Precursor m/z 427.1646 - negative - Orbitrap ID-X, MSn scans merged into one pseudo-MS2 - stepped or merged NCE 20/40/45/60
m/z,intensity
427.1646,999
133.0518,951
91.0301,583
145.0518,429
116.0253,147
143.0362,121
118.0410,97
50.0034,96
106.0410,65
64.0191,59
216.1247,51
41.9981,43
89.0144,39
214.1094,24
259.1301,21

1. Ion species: [M-H]-
2. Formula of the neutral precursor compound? C21H25ClN6O2
3. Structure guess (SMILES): NC1(C(=O)NC(CCO)c2ccc(Cl)cc2)CCN(c2ncnc3[nH]ccc23)CC1
4. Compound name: capivasertib
